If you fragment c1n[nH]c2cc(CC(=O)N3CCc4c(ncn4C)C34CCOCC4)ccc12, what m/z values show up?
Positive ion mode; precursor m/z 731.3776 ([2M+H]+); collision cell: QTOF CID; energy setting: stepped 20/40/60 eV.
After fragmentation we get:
173.107 3 C11H13N2+
336.182 30 C19H22N5O+
348.182 12 C20H22N5O+
366.193 100 C20H24N5O2+
Collision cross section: 261.8
